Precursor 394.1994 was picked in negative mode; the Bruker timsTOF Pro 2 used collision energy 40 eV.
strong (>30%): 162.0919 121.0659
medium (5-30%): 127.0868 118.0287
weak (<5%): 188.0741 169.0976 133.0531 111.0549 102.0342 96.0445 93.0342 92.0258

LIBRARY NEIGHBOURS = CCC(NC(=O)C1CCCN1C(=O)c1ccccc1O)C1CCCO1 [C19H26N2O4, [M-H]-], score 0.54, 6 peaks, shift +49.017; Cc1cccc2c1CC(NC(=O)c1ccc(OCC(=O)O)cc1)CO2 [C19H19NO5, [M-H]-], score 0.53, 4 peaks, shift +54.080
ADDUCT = [M+HCOO]-
NEUTRAL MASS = 349.2002
FORMULA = C18H27N3O4
GROUPS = lactam, methoxy, urea, benzene ring
SMILES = CCOc1ccc(C(COC)NC(=O)NC2CCC(=O)N(C)C2)cc1
NAME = 3-[1-(4-ethoxyphenyl)-2-methoxyethyl]-1-(1-methyl-6-oxopiperidin-3-yl)urea
